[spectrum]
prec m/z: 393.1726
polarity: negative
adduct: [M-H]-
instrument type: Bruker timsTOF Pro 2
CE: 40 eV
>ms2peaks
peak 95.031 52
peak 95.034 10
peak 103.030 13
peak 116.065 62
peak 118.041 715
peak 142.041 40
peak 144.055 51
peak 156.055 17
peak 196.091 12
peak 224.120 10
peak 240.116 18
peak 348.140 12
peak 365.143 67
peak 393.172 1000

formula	C22H23FN4O2
smiles	c1(C(=O)N2CCC(C3OCCC3Nc3ncccc3C#N)CC2)ccccc1F
